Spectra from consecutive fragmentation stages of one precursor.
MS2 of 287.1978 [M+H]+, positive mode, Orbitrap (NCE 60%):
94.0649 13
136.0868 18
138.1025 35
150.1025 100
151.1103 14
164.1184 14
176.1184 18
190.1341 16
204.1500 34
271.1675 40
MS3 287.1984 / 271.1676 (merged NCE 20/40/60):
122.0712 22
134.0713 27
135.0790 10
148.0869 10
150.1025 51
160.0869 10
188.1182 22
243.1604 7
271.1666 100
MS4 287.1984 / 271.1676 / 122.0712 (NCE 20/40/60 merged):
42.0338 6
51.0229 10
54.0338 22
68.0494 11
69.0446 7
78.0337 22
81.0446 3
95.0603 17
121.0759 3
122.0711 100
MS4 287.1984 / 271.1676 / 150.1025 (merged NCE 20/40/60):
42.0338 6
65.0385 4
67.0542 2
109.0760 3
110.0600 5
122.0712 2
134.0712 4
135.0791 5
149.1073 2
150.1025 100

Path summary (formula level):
C15H23N6+, minus CH4 gives C14H19N6+, minus C8H11N3 gives C6H8N3+
C15H23N6+, minus CH4 gives C14H19N6+, minus C6H7N3 gives C8H12N3+
1. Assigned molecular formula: C15H22N6
2. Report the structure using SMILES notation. Cc1nc(C2CCCN(c3cc(C(C)C)ncn3)C2)n[nH]1
